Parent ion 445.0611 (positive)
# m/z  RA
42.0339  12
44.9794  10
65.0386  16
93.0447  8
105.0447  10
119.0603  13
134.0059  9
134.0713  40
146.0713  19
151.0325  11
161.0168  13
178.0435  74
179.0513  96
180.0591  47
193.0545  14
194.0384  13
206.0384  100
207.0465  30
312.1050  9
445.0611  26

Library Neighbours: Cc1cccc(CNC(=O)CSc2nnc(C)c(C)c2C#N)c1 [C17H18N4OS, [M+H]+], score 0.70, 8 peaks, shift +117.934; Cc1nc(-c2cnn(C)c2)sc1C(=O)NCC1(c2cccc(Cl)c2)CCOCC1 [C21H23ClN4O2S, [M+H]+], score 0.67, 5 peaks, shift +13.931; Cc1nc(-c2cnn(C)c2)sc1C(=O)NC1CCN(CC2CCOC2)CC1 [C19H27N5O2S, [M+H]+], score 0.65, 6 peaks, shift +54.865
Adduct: [M+H]+
Candidate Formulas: C17H15F3N4O3S2 (+0.1 ppm), C21H10FN6O3P (+0.5 ppm), C23H18Cl2O5 (+1.6 ppm), C20H14F2N4O2S2 (+2.7 ppm), C14H8F4N8O5 (-3.5 ppm); 195 CHNOPSFCl formulas within 5 ppm
Formula: C17H15F3N4O3S2
Groups: amide, sulfone, benzene ring, thiophene, trifluoromethyl
Smiles: Cc1nnc2sc(C(=O)NCc3ccc(S(=O)(=O)C(F)(F)F)cc3)c(N)c2c1C
Instrument: Orbitrap ID-X, MSn scans merged into one pseudo-MS2
Collision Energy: NCE 20/40/45/60 merged
